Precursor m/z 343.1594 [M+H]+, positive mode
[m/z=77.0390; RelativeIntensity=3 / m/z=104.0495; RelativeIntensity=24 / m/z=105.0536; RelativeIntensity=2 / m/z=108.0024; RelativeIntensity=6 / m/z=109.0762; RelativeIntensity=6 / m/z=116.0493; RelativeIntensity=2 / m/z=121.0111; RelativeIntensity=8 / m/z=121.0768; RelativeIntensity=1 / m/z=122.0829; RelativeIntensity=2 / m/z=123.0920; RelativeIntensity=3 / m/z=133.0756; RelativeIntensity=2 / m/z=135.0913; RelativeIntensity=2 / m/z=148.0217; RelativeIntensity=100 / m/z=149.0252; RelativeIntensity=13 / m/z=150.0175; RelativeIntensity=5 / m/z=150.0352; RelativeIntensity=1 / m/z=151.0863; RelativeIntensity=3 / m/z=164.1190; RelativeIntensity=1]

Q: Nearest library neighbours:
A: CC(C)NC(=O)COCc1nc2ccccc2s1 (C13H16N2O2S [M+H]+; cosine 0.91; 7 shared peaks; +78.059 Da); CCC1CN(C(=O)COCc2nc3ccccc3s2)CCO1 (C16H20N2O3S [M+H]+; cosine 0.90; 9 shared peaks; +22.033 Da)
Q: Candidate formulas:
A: C15H23FN4O2S (-1.3 ppm), C13H26O10 (-1.4 ppm), C18H22N4OS (+2.0 ppm), C19H23N2O2P (+7.0 ppm); 54 CHNOPSFCl formulas within 10 ppm
Q: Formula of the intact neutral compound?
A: C18H22N4OS
Q: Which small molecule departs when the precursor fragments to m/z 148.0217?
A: C10H17N3O
Q: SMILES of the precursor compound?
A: Cc1nn(Cc2nc3ccccc3s2)c(C)c1C1COCCN1C
Q: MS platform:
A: Bruker timsTOF Pro 2
Q: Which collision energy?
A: 60 eV
Q: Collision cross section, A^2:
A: 173.4
